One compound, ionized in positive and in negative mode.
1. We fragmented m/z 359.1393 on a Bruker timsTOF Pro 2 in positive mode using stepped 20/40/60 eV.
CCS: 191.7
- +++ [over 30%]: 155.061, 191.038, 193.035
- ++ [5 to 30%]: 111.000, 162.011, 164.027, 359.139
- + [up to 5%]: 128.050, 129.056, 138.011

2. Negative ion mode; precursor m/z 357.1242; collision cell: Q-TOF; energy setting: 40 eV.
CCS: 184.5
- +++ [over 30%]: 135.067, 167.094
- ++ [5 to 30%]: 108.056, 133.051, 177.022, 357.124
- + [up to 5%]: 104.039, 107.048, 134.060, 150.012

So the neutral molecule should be 358.1320 from 359.1393 as [M+H]+; 358.1315 from 357.1242 as [M-H]-.
1. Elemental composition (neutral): C17H19ClN6O
2. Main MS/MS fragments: from the [M+H]+ precursor, 191.038 C10H8ClN2+, 162.011 C9H5ClN+, 155.061 C10H7N2+, 111.000 C6H4Cl+
3. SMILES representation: COC1CN(Cc2cnn(-c3ccc(Cl)cc3)c2)CC1c1c[nH]nn1
